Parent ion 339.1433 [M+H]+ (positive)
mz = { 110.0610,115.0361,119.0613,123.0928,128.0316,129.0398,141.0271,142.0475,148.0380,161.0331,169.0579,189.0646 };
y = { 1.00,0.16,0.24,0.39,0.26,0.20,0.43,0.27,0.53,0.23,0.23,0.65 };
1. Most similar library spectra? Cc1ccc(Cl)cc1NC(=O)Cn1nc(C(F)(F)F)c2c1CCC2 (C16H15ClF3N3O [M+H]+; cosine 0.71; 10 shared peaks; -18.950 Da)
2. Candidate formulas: C16H17F3N4O (+1.7 ppm), C14H23FO8 (-4.9 ppm), C21H22O2S (+5.8 ppm); 56 CHNOPSFCl formulas within 10 ppm
3. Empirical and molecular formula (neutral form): C16H17F3N4O
4. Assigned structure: Cc1cc(N(C)C(=O)Cn2nc(C(F)(F)F)c3c2CCC3)ccn1
5. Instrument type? Bruker timsTOF Pro 2
6. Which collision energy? 60 eV
7. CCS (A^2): 173.4
